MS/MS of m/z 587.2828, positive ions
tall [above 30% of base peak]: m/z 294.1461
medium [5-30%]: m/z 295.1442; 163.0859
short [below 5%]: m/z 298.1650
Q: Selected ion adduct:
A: [2M+H]+
Q: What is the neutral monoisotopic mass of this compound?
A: 293.1376
Q: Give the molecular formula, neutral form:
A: C14H19N3O4
Q: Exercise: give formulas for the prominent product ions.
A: 294.1461 C14H20N3O4+; 163.0859 C9H11N2O+
Q: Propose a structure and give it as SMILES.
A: Cc1ncc(C(=O)N2CCOC(C(=O)O)C2)c(C(C)C)n1
Q: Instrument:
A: Bruker timsTOF Pro 2
Q: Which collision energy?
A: 40 eV
Q: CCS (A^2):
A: 230.8
